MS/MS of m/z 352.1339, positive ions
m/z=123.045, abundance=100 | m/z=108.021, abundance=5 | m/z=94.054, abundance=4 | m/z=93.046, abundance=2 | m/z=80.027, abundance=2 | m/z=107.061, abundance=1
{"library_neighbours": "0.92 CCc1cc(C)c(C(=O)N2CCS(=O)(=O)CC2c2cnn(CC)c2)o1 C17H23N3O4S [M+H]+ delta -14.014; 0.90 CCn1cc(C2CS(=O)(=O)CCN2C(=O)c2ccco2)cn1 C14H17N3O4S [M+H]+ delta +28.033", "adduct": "[M+H]+", "formula": "C16H21N3O4S", "smiles": "CCc1ccc(C(=O)N2CCS(=O)(=O)CC2c2cnn(CC)c2)o1", "instrument": "Bruker timsTOF Pro 2", "collision_energy": "60 eV", "ccs": "186.8"}
